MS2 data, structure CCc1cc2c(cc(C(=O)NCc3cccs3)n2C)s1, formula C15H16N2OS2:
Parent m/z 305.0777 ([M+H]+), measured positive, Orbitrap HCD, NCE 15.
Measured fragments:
{"peakList": {"97.0105": [6, "C5H5S+"], "166.0687": [5, "C9H12NS+"], "178.0687": 6, "192.0479": [100, "C10H10NOS+"], "305.0783": [2, "C15H17N2OS2+"]}}
